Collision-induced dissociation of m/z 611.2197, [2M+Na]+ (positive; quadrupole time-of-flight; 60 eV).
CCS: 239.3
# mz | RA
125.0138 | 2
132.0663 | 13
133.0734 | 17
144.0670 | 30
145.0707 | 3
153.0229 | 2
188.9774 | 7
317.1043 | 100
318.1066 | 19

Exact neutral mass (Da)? 294.1150
Best-fit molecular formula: C13H18N4O2S
Major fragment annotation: 317.1043 C13H18N4NaO2S+; 133.0734 C6H10N2Na+
Annotated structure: Cc1cccc(N(C)S(=O)(=O)c2cn(C(C)C)cn2)n1
Name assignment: N-methyl-N-(6-methylpyridin-2-yl)-1-(propan-2-yl)-1H-imidazole-4-sulfonamide
